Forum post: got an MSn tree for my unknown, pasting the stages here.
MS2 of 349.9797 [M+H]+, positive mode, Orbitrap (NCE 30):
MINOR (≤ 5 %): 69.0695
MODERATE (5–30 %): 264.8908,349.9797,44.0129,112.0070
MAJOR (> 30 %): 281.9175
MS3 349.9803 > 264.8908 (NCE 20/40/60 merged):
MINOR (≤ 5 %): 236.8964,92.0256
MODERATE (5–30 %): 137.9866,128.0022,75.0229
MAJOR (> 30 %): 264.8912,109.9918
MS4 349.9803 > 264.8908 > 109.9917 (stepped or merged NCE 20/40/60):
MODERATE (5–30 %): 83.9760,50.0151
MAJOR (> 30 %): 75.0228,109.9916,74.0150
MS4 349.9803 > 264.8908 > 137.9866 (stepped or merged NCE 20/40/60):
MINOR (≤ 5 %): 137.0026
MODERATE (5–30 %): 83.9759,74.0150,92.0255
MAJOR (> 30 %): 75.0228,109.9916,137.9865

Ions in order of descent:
C12H14ClINO+ -(C5H11N)-> C7H3ClIO+ -(CIO)-> C6H3Cl+
C12H14ClINO+ -(C5H11N)-> C7H3ClIO+ -(I)-> C7H3ClO+
- Molecular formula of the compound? C12H13ClINO
- Structure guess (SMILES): O=C(NC1CCCC1)c1cc(I)ccc1Cl
